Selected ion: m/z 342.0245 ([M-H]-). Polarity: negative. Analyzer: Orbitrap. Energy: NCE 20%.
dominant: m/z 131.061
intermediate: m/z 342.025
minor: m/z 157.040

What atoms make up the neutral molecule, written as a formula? C16H14BrN3O. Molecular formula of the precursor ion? C16H13BrN3O-. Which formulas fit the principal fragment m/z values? 157.040 C9H5N2O-, 131.061 C8H7N2-. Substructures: urea; benzene ring; indole; aryl bromide. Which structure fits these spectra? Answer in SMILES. Cc1cc(Br)ccc1NC(=O)Nc1c[nH]c2ccccc12.
